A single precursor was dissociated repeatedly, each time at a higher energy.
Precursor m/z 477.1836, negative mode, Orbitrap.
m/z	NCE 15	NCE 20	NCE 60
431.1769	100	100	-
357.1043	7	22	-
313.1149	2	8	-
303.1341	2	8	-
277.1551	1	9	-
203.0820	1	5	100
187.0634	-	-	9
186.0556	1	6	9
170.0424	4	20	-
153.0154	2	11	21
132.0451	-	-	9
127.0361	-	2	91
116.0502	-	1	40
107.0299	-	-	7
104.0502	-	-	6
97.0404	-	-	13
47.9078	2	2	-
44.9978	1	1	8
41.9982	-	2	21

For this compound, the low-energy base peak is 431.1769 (C23H25F2N2O4-) and the high-energy base peak is 203.0820 (C11H11N2O2-).
Question: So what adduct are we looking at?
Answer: [M+HCOO]-
Question: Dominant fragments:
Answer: 431.1769 C23H25F2N2O4-; 203.0820 C11H11N2O2-; 170.0424 C8H6F2NO-; 116.0502 C8H6N-; 97.0404 C4H5N2O-; 41.9982 CNO-
Question: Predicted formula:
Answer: C23H26F2N2O4
Question: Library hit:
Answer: dapt
Question: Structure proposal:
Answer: CC(NC(=O)Cc1cc(F)cc(F)c1)C(=O)NC(C(=O)OC(C)(C)C)c1ccccc1
